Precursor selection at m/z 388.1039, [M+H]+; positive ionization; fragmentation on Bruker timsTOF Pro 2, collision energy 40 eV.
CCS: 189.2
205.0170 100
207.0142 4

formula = C17H17ClF3N3O2
smiles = n1(-c2cccc(Cl)c2)cc(C(=O)N2CCCC(O)(C(F)(F)F)CC2)cn1
